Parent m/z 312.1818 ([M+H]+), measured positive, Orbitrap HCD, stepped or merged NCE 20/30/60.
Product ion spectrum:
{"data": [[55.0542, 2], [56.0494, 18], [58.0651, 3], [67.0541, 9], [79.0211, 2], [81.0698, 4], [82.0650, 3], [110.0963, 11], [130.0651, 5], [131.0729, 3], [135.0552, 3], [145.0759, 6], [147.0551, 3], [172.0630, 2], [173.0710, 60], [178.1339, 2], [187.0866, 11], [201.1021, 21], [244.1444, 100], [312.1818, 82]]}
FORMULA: C17H21N5O
SMILES: O=c1[nH]c2ccccc2n1C1CCN(CCn2cccn2)CC1
